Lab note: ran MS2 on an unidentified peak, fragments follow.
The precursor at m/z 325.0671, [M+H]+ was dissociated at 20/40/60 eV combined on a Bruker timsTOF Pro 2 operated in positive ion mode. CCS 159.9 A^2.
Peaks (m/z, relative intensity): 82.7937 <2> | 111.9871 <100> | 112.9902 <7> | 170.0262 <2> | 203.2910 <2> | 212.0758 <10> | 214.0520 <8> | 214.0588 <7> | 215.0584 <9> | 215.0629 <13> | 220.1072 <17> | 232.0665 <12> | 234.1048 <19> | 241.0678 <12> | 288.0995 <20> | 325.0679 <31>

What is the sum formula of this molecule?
C14H16N2O3S2
Which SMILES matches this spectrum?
CCN(C(=O)c1cscn1)c1ccccc1S(=O)(=O)CC
